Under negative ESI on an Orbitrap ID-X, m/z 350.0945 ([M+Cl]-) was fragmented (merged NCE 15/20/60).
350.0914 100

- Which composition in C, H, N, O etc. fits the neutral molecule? C13H21N3O4S
